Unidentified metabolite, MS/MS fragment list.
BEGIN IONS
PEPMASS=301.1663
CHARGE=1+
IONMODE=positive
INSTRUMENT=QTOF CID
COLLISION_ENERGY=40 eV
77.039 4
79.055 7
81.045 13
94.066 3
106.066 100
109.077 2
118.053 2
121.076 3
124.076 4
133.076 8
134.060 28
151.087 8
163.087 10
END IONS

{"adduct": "[M+H]+", "formula": "C16H20N4O2", "smiles": "O1CCC(CNC(=O)c2ccc(C)c(C)n2)C1c1cn[nH]c1"}
